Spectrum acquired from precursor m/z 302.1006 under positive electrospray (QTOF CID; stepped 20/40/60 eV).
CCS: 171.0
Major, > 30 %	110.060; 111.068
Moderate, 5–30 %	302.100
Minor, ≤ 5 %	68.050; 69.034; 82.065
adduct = [M+H]+
formula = C14H14F3NO3
smiles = Cc1nc(COc2ccc(OCC(F)(F)F)cc2)oc1C
